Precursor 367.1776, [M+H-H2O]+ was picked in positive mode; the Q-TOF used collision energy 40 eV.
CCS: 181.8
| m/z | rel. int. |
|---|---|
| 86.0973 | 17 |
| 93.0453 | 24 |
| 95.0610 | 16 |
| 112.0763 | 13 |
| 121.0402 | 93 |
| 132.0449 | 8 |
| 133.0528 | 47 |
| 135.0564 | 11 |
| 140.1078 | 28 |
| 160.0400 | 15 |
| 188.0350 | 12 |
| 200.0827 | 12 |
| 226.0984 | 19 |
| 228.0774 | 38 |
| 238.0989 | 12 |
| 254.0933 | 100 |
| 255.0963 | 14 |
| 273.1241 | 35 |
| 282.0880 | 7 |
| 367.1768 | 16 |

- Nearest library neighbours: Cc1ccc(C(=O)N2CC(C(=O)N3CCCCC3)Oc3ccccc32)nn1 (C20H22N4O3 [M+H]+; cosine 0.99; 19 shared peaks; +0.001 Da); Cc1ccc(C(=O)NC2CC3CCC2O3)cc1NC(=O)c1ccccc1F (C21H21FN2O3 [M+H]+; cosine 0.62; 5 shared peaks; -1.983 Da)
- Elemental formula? C20H24N4O4
- Annotate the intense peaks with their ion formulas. 254.0933 C14H12N3O2+, 228.0774 C12H10N3O2+, 226.0984 C13H12N3O+, 160.0400 C9H6NO2+, 133.0528 C6H5N4+, 121.0402 C6H5N2O+, 93.0453 C5H5N2+, 86.0973 C5H12N+
- What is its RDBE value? 11
- Annotation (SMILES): c1cn(CC(=O)N2CCOCC2)nc1NC(=O)c1ccccc1OC1CCC1
